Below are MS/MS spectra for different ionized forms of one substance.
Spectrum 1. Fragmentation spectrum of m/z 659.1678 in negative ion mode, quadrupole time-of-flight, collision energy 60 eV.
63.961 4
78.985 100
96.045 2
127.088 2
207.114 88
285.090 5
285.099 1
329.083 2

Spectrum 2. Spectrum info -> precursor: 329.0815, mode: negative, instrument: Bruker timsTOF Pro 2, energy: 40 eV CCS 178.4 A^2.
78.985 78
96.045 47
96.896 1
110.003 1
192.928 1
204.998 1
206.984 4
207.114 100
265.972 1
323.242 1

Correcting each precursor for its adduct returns 330.0875 from 659.1678 as [2M-H]-, 330.0888 from 329.0815 as [M-H]-.
formula	C13H18N2O6S
fragments	from the [2M-H]- precursor, 285.090 C12H17N2O4S-; 207.114 C11H15N2O2-; 78.985 CH3O2S-; 63.961 O2S-
name	5-{[(1-methanesulfonylpiperidin-2-yl)formamido]methyl}furan-2-carboxylic acid
smiles	CS(=O)(=O)N1CCCCC1C(=O)NCc1ccc(C(=O)O)o1
